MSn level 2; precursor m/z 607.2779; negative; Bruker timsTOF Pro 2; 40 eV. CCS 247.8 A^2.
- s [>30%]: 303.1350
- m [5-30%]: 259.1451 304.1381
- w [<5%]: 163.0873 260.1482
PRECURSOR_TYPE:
[2M-H]-
Give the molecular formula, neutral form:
C16H20N2O4
Functional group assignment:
carboxylic acid; amide; lactam; benzene ring
Canonical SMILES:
Cc1cc(NC(=O)CN2CCCCCC2=O)cc(C(=O)O)c1
Name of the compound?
3-methyl-5-[2-(2-oxoazepan-1-yl)acetamido]benzoic acid
